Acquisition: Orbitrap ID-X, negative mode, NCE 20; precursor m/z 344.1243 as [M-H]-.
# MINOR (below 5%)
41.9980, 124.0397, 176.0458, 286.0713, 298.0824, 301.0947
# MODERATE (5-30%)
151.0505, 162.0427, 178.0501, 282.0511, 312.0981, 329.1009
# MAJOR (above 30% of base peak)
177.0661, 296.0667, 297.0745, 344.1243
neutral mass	345.1325
fragments	329.1009 C16H15N3O5-; 312.0981 C16H14N3O4-; 296.0667 C15H10N3O4-; 177.0661 C9H9N2O2-; 162.0427 C8H6N2O2-
neutral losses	CH3 (a methyl radical) to 329.1009; CH4O (methanol) to 312.0981
formula	C17H19N3O5
smiles	COc1cc(OC)c(OC)cc1C=NNC(=O)c1ccc(=O)n(C)c1
